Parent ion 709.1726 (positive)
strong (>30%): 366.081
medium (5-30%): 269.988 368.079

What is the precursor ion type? [2M+Na]+. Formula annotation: C15H21NO4S2. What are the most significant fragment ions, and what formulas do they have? 366.081 C15H21NNaO4S2+; 269.988 C8H9NNaO4S2+. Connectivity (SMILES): COC(=O)c1scc(C)c1S(=O)(=O)NCCC1=CCCCC1. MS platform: Bruker timsTOF Pro 2. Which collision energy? 60 eV. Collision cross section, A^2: 249.1.
